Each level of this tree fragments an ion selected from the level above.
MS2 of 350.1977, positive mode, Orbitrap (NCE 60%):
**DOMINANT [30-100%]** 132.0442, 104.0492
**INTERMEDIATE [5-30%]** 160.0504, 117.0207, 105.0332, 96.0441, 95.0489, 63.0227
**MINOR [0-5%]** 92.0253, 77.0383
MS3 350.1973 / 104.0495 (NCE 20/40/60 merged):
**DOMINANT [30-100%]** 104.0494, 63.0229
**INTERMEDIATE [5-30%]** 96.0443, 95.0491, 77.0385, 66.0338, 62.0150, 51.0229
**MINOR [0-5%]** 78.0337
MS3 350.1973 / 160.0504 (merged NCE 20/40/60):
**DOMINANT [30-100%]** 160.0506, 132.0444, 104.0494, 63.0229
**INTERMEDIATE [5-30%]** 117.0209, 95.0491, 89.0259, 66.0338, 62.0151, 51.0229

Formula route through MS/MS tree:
C20H24N5O+, minus C13H18N4O gives C7H6N+
C20H24N5O+, minus C12H18N2 gives C8H6N3O+
{"adduct": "[M+H]+", "formula": "C20H23N5O", "smiles": "c1c(C(=O)N2CCN(c3cccc(C)c3C)CC2)ccc2c1nnn2C"}
